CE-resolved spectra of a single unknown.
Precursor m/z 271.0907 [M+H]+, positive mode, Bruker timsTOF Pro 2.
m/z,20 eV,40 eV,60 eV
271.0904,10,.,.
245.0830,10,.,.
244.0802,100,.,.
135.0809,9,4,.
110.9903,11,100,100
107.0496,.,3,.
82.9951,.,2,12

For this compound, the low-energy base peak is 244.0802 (C14H14NOS+) and the high-energy base peak is 110.9903 (C5H3OS+).
1. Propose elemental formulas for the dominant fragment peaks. 244.0802 C14H14NOS+, 110.9903 C5H3OS+, 82.9951 C4H3S+
2. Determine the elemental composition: C15H14N2OS
3. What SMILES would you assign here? CC(C)(C#N)c1ccc(NC(=O)c2cccs2)cc1
